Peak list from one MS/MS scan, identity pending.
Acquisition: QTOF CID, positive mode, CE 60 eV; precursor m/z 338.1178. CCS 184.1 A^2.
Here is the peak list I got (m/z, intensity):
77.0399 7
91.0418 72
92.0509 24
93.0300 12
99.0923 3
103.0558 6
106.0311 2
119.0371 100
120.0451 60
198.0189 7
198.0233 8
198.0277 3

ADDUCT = [M+H]+
NEUTRAL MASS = 337.1096
PRECURSOR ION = C15H20N3O4S+
FRAGMENTS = 120.0451 C7H6NO+, 119.0371 C7H5NO+, 91.0418 C6H5N+
DIAGNOSTIC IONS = 77.0399 = phenyl
FORMULA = C15H19N3O4S
RDBE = 8
GROUPS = amide; lactam; aniline nitrogen; sulfonamide; benzene ring; pyrrolidine
SMILES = CS(=O)(=O)Nc1ccc(C(=O)N2C3CCC2CC(=O)NC3)cc1
NAME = N-(4-{4-oxo-3,9-diazabicyclo[4.2.1]nonane-9-carbonyl}phenyl)methanesulfonamide
